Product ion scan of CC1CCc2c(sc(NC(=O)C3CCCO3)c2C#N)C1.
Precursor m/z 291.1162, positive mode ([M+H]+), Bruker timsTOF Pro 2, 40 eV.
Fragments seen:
MAJOR [>30%]	71.0492 [C4H7O+]	193.0799 [C10H13N2S+]
MODERATE [5-30%]	151.0337 [C7H7N2S+]
MINOR [<5%]	137.0174 [C6H5N2S+]	158.0816	176.0516	191.0664 [C10H11N2S+]	195.0749	203.0634 [C11H11N2S+]
